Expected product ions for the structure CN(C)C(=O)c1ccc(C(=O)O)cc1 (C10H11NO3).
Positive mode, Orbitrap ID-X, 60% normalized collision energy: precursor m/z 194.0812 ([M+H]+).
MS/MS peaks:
> 30 %: m/z 65.0382
5–30 %: m/z 72.0440 121.0280 139.0386 149.0228
≤ 5 %: m/z 75.0226 93.0331 95.0487 103.0174 111.0437
